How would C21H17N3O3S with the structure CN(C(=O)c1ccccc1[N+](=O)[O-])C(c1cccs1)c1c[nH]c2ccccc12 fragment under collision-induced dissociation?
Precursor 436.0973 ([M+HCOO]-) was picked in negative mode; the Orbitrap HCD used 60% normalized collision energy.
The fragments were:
{(44.9976,6)  (45.9928,100) [NO2-]  (92.0259,44)  (95.0130,5)  (108.0208,7)  (122.0237,18)}
